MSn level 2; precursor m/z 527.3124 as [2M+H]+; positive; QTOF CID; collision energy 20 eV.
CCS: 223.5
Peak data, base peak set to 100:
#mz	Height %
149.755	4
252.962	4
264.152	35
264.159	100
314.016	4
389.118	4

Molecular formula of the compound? C15H21NO3. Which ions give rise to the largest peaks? 264.159 C15H22NO3+.
